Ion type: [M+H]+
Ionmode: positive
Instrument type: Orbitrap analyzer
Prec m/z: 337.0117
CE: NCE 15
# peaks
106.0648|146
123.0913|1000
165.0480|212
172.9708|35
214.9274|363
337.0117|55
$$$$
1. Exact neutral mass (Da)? 336.0044
2. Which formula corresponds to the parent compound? C13H13BrN4S
3. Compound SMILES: SC(=NCCc1ccccn1)Nc1ccc(Br)cn1
